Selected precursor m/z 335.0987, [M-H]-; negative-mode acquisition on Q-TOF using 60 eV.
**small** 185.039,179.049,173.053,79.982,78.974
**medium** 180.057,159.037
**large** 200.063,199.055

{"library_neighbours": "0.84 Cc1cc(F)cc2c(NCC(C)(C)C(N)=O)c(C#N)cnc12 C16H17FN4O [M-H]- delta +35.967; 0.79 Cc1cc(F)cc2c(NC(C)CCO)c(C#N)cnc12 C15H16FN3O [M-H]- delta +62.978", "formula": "C15H17FN4O2S", "rdbe": "9", "groups": "nitrile, sulfonamide, benzene ring, pyridine, aryl fluoride", "smiles": "CCS(=O)(=O)NCCNc1c(C#N)cnc2c(C)cc(F)cc12", "name": "N-{2-[(3-cyano-6-fluoro-8-methylquinolin-4-yl)amino]ethyl}ethane-1-sulfonamide"}
